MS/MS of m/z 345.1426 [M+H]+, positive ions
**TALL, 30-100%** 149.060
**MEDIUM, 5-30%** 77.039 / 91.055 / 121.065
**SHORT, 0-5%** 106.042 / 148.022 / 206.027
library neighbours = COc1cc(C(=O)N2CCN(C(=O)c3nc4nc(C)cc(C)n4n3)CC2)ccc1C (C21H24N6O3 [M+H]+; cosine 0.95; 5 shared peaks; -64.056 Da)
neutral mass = 344.1348
formula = C16H19F3N2O3
fragments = 91.055 C7H7+, 77.039 C6H5+
smiles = c1c(C(=O)N(C)C2CCN(CC(F)(F)F)C2=O)ccc(C)c1OC
instrument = Bruker timsTOF Pro 2
collision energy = 40 eV
ccs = 177.2
